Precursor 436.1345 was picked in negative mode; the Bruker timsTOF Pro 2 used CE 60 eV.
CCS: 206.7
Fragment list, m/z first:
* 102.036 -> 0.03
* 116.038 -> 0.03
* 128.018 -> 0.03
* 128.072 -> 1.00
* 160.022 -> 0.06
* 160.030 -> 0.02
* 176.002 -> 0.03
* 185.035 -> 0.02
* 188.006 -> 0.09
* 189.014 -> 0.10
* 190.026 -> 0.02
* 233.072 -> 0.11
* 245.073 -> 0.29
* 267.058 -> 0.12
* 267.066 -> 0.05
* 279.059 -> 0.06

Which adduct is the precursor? [M-H]-
If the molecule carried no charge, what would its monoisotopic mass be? 437.1409
Precursor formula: C23H22N3O4S-
Major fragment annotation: 267.058 C15H11N2OS-, 233.072 C15H9N2O-, 128.072 C6H10NO2-
m/z 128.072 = C6H10NO2-
Q: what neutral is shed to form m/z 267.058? C8H11NO3
State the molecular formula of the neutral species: C23H23N3O4S
Anyone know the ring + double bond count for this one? 14
Which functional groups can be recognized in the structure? carboxylic acid; amide; thioether; benzene ring; piperidine; pyrimidine
Connectivity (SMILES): O=C(O)C1CCN(C(=O)CSc2nc3ccccc3c(=O)n2Cc2ccccc2)CC1
